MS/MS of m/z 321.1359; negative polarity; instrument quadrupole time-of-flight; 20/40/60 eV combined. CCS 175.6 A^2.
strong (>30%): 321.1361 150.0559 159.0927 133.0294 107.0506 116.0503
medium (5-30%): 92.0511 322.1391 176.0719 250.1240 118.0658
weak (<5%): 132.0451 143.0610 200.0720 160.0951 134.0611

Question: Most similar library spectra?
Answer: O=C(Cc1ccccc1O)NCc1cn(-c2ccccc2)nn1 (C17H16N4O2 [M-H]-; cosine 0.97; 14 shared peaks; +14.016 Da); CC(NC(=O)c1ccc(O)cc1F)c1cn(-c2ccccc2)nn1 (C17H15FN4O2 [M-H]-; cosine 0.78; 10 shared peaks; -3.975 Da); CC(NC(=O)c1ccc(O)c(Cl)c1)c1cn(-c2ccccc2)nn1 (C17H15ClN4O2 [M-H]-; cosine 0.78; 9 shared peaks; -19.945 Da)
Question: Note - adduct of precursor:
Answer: [M-H]-
Question: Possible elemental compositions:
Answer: C18H18N4O2 (+0.6 ppm), C14H23FO7 (+1.2 ppm), C15H24F2O3S (+5.4 ppm), C12H20F2N4O4 (-6.5 ppm), C15H22N4O2S (-9.8 ppm); 38 CHNOPSFCl formulas within 10 ppm
Question: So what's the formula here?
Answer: C18H18N4O2
Question: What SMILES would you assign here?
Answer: CC(NC(=O)Cc1ccccc1O)c1cn(-c2ccccc2)nn1
